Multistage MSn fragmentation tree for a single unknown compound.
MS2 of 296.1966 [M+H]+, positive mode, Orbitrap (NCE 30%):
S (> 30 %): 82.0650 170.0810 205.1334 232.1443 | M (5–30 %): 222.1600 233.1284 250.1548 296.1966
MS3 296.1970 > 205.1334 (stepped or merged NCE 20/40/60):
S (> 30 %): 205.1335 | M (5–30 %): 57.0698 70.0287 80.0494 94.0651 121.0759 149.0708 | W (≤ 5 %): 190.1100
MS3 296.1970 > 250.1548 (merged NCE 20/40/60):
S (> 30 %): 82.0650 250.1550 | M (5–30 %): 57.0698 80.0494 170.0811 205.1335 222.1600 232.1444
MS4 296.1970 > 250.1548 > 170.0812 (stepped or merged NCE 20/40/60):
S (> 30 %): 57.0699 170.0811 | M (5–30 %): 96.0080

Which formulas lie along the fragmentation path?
C15H26N3O3+ -(C3H9NO2)-> C12H17N2O+
C15H26N3O3+ -(C2H6O)-> C13H20N3O2+
So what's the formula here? C15H25N3O3. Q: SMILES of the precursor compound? CC(C)(C)c1nc(C(=O)N2CC(CN)C(OCC)C2)co1. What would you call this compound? rac-1-[(3R,4S)-1-(2-tert-butyl-1,3-oxazole-4-carbonyl)-4-ethoxypyrrolidin-3-yl]methanamine.
